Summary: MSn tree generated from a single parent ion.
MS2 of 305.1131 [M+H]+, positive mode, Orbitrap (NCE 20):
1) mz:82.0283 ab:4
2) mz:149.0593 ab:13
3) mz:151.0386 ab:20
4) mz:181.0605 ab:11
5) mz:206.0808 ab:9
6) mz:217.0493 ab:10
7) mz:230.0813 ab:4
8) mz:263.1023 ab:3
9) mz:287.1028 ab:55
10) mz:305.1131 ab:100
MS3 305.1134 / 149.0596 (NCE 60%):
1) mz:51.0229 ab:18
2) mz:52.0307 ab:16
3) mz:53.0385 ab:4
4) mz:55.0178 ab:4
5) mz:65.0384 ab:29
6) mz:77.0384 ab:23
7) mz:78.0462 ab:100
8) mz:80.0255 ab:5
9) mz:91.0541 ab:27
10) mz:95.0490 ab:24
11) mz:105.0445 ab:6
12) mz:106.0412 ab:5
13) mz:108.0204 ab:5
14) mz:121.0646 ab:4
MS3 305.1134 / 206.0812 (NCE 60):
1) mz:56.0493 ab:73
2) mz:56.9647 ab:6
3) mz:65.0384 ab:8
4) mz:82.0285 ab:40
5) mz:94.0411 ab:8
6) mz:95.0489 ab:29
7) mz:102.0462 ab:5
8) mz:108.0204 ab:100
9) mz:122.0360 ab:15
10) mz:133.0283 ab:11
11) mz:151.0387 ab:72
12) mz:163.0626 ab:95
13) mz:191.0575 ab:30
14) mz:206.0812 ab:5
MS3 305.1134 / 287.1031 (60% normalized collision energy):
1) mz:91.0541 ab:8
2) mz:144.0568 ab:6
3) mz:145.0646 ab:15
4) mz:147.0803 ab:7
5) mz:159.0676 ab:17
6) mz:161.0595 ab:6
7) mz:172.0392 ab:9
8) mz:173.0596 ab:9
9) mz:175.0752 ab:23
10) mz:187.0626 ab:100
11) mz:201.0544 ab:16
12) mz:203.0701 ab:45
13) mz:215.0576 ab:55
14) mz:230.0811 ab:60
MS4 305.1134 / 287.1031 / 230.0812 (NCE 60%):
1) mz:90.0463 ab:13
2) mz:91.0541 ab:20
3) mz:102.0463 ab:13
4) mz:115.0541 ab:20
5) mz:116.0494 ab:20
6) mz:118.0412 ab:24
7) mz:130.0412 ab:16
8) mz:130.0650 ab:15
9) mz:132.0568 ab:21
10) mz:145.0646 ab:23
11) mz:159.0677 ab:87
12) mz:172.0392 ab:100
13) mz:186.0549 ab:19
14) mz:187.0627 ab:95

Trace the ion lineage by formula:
C15H17N2O5+, minus C6H8N2O3 gives C9H9O2+
C15H17N2O5+, minus H2O gives C15H15N2O4+, minus C2H3NO gives C13H12NO3+
{"formula": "C15H16N2O5", "smiles": "COc1ccc(C(C)=O)c(Oc2cc(=O)n(C)c(=O)n2C)c1"}
